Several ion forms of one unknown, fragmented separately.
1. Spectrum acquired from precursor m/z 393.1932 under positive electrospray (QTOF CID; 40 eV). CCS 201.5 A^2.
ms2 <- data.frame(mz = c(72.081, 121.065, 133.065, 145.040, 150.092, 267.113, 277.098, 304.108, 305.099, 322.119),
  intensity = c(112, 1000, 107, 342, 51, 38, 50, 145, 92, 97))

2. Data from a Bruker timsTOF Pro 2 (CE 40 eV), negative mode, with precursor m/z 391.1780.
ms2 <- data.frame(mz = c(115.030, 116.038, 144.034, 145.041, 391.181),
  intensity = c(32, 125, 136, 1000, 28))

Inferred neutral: 392.1859 from 393.1932 as [M+H]+, 392.1853 from 391.1780 as [M-H]-
{"formula": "C22H24N4O3", "fragments": "from the [M-H]- precursor, 145.041 C8H5N2O-; 144.034 C8H4N2O-; 116.038 C7H4N2-; 115.030 C7H3N2-", "smiles": "COc1ccc(C(CNC(=O)c2nc3ccccc3c(=O)[nH]2)N2CCCC2)cc1"}
